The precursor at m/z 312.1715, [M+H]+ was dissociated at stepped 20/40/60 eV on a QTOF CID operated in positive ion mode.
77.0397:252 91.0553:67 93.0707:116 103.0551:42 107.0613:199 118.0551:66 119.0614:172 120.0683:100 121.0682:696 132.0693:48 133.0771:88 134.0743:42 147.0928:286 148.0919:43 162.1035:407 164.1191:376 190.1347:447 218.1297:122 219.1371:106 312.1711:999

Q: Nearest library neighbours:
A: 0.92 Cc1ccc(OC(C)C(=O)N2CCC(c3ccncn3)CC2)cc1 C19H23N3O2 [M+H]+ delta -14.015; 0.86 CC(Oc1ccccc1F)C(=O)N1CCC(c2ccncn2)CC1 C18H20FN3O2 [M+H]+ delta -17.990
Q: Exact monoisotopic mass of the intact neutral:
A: 311.1634
Q: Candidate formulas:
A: C11H21N9S (+0.5 ppm), C18H21N3O2 (+2.7 ppm), C8H19F2N9O2 (+4.0 ppm); 25 CHNOPSFCl formulas within 10 ppm
Q: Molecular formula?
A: C18H21N3O2
Q: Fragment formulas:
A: 190.1347 C11H16N3+; 164.1191 C9H14N3+; 162.1035 C9H12N3+; 147.0928 C9H11N2+; 77.0397 C6H5+
Q: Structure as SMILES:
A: CC(Oc1ccccc1)C(=O)N1CCC(c2ccncn2)CC1
Q: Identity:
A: 2-phenoxy-1-[4-(pyrimidin-4-yl)piperidin-1-yl]propan-1-one
